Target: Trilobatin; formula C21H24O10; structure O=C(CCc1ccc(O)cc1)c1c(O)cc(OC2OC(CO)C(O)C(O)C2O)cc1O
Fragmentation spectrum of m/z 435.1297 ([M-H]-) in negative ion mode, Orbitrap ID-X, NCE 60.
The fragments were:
(81.0342, 244) (83.0135, 89) (93.0342, 93) (119.0499, 334) (123.0449, 630) (125.0241, 192) (151.0035, 53) (167.0348, 999) (179.0347, 69) (189.0555, 54) (191.0347, 63) (273.0765, 58)
